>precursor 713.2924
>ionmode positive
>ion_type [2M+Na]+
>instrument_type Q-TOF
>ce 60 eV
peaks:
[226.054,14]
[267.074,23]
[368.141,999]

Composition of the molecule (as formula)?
C18H23N3O2S
